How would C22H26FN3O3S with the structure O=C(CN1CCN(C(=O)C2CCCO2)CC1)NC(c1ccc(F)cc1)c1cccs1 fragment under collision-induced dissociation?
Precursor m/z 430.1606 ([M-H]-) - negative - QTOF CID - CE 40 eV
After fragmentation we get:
Mass       Relative
82.0308    148
82.9964    802
84.0457    114
120.0246   194
149.0274   114
190.0263   77
191.0343   97
206.0453   252
232.0249   178
233.0311   633
257.0968   999
430.1603   689
